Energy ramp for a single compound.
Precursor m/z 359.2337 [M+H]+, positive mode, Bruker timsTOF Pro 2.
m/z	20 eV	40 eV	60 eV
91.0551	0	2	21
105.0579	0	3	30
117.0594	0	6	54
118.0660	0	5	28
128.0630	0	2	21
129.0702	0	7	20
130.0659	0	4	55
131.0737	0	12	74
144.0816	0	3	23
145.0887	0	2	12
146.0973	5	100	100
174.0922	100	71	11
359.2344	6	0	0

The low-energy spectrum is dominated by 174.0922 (C11H12NO+), the high-energy spectrum by 146.0973 (C10H12N+).
Main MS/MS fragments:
174.0922 C11H12NO+; 146.0973 C10H12N+; 145.0887 C10H11N+; 144.0816 C10H10N+; 131.0737 C9H9N+; 130.0659 C9H8N+; 129.0702 C10H9+; 128.0630 C10H8+
Which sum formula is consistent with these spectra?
C21H30N2O3
Report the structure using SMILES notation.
CCOC1CC(NC(=O)c2cc(C3CC3)[nH]c2C2CC2)C12CCOCC2
